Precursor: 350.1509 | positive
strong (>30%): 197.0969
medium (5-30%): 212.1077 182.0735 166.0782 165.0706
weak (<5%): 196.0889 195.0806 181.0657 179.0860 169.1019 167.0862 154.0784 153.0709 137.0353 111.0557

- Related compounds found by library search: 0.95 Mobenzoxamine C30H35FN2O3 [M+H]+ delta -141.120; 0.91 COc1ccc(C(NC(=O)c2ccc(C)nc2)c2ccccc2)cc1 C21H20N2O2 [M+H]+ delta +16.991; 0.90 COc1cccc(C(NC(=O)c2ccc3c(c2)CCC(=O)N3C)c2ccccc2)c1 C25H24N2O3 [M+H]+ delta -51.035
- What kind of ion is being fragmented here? [M+H]+
- Formula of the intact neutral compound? C20H19N3O3
- Structural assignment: COc1ccc(C(NC(=O)c2ccc(=O)n(C)n2)c2ccccc2)cc1
- Which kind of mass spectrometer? Bruker timsTOF Pro 2
- CE: 40 eV
- Collision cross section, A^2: 198.2
